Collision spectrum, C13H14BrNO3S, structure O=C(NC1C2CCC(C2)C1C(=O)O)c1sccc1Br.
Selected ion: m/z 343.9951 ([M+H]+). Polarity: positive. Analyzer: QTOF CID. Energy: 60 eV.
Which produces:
188.901 100 C5H2BrOS+
160.905 11 C4H2BrS+
121.065 22 C8H9O+
116.935 2
109.983 6 C5H2OS+
93.071 7 C7H9+
93.034 36 C6H5O+
91.054 4 C7H7+
81.988 15 C4H2S+
77.040 4 C6H5+
Ion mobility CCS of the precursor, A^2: 161.1
